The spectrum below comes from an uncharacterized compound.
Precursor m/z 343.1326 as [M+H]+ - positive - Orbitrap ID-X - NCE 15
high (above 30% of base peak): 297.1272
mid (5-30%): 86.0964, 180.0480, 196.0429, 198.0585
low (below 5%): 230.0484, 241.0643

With [M+H]+ as the ion type, we get M = 343.1326 - 1.0073 = 342.1253.
Within 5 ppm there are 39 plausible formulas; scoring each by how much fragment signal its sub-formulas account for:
C13H16F2N6O3 +0.4 ppm, 90%
C15H22N2O5S +1.1 ppm, 100%
C13H24F2N2O2S2 +1.7 ppm, 81%
C17H19N4O2P +2.2 ppm, 81%
C9H20F5N4O2P +2.7 ppm, 81%
C15H22N2O5S explains the most fragment signal, so it is taken as the formula (+1.1 ppm, 6 rings plus double bonds).
Observed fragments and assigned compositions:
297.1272 C14H21N2O3S+, loss of formic acid (or H2O + CO) (CH2O2)
241.0643 C10H13N2O3S+, loss of C5H10O2
198.0585 C9H12NO2S+, loss of C6H11NO3
196.0429 C9H10NO2S+, loss of C6H13NO3
86.0964 C5H12N+, loss of C10H11NO5S; leucine/isoleucine immonium
Structural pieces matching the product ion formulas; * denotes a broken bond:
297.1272 *C(CC(C)C)NS(=O)(=O)c1ccc(C)c(NC(C)=O)c1
241.0643 *C(*)NS(=O)(=O)c1ccc(C)c(NC(C)=O)c1
86.0964 *NC(*)CC(C)C
The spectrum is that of 2-(3-acetamido-4-methylbenzenesulfonamido)-4-methylpentanoic acid, C15H22N2O5S, SMILES CC(=O)Nc1cc(S(=O)(=O)NC(CC(C)C)C(=O)O)ccc1C.
